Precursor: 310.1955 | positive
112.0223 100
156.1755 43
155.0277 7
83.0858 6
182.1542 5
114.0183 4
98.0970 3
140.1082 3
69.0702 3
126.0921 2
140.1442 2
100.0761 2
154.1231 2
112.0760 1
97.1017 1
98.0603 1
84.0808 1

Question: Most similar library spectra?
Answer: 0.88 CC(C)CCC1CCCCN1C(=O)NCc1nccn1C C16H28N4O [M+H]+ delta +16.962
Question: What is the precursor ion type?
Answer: [M+H]+
Question: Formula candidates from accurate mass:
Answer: C16H27N3OS (+2.4 ppm), C18H28ClNO (+7.4 ppm), C16H24FN3O2 (+9.6 ppm); 16 CHNOPSFCl formulas within 10 ppm
Question: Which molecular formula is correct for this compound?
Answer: C16H27N3OS
Question: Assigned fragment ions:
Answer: 156.1755 C10H22N+; 155.0277 C6H7N2OS+; 112.0223 C5H6NS+
Question: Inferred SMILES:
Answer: CC(C)CC1(C)CCN(C(=O)NC(C)c2nccs2)CC1
Question: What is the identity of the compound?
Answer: 4-methyl-4-(2-methylpropyl)-N-[1-(1,3-thiazol-2-yl)ethyl]piperidine-1-carboxamide
Question: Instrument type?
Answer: Bruker timsTOF Pro 2
Question: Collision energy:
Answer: 40 eV
Question: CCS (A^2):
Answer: 179.6
